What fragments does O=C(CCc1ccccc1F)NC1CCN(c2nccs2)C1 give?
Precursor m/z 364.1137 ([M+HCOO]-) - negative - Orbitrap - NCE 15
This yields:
44.9977 (100), 163.0867 (6), 189.0659 (5), 298.1012 (5), 318.1061 (17)
